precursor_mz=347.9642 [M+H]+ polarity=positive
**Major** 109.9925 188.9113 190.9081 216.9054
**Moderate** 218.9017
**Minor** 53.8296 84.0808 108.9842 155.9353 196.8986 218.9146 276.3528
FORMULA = C12H11BrClNO4
FRAGMENTS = 216.9054 C7H3BrClO+, 188.9113 C6H3BrCl+, 109.9925 C6H3Cl+
SMILES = O=C(O)C1CN(C(=O)c2ccc(Br)cc2Cl)CCO1
INSTRUMENT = Bruker timsTOF Pro 2
COLLISION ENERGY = 60 eV
CCS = 163.3
